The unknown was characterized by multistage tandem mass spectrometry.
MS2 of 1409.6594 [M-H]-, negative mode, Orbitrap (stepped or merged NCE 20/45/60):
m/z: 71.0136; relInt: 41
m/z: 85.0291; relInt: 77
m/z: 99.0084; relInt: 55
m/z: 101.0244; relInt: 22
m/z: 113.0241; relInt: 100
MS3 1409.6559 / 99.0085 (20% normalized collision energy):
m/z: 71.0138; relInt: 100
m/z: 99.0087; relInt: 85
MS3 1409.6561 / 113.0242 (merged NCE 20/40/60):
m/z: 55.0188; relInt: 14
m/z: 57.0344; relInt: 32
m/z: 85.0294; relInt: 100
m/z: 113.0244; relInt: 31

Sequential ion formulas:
C66H105O32-, minus C62H102O29 gives C4H3O3-
C66H105O32-, minus C61H100O29 gives C5H5O3-
Predicted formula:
C66H106O32
What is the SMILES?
CC1OC(OC2C(C)OC(OC3C(OC(=O)C45CCC(C)(C)CC4C4=CCC6C7(C)CCC(OC8OC(C(=O)O)C(O)C(O)C8OC8OC(CO)C(O)C(OC9OC(C)C(O)C(O)C9O)C8O)C(C)(CO)C7CCC6(C)C4(C)CC5)OC(CO)C(O)C3O)C(O)C2O)C(O)C(O)C1O
